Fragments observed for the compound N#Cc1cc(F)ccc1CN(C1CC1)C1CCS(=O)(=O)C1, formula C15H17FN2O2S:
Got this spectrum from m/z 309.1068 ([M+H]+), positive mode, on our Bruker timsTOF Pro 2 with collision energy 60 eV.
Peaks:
134.0408, int 100
107.0300, int 61
108.0277, int 12
82.0659, int 4
83.0300, int 3
Ion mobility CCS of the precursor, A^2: 164.6
